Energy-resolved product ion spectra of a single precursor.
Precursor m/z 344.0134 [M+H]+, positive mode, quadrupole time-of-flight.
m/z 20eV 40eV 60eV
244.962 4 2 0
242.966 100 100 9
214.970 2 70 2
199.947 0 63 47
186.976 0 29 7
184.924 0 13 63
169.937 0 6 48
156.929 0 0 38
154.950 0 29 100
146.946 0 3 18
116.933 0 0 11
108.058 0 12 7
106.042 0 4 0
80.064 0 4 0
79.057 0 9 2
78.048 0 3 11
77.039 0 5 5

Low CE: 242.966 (C9H8BrO3+) most intense. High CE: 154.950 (C6H4Br+) most intense.
- Which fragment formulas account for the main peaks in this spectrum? 242.966 C9H8BrO3+; 214.970 C8H8BrO2+; 199.947 C7H5BrO2+; 186.976 C7H8BrO+; 169.937 C6H3BrO+; 154.950 C6H4Br+; 108.058 C7H8O+
- So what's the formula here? C13H14BrNO5
- What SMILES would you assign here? O(C)c1cc(C(=O)NC2(C(=O)O)CC2)cc(OC)c1Br
